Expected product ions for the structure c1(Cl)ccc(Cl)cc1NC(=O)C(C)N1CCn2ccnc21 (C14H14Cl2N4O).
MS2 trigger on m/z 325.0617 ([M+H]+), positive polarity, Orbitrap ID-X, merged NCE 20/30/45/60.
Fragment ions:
69.045; 28 C3H5N2+
109.063; 120 C5H7N3+
110.071; 777 C5H8N3+
119.049; 49
122.071; 36 C6H8N3+
136.087; 200 C7H10N3+
146.061; 24
153.034; 56
159.972; 27
181.028; 22
188.003; 103 C8H8Cl2N+
325.062; 1000 C14H15Cl2N4O+
